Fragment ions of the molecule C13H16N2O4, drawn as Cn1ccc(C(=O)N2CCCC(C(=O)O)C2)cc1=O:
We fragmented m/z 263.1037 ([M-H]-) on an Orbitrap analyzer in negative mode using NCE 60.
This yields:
**minor (≤ 5 %)** 41.9981 [CNO-] / 152.0345
**intermediate (5–30 %)** 66.0344 [C4H4N-]
**dominant (> 30 %)** 80.0500 [C5H6N-] / 108.0449 [C6H6NO-]
